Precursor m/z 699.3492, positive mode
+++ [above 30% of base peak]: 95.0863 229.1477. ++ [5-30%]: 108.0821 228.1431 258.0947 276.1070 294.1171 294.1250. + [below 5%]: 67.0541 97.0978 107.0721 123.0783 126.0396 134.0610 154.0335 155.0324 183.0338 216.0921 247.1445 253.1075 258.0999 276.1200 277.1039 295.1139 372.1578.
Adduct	[2M+H]+
Formula	C19H27NO3S
Rdbe	7
Smiles	O=S(=O)(Cc1cccc(NC(=O)CC2=CCCCC2)c1)C(C)(C)C
Instrument	Bruker timsTOF Pro 2
Collision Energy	60 eV
Ccs	261.5
